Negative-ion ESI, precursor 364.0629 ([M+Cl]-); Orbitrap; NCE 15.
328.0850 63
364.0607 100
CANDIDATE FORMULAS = C14H19NO6S (+0.6 ppm), C9H17ClF5N3O2 (+1.7 ppm), C14H17ClFN3O3 (-2.3 ppm); 29 CHNOPSFCl formulas within 5 ppm
FORMULA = C14H19NO6S
FRAGMENTS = 328.0850 C14H18NO6S-
GROUPS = amide; sulfone; methoxy; benzene ring
SMILES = COc1cc(C(=O)NC2CCS(=O)(=O)C2)cc(OC)c1OC
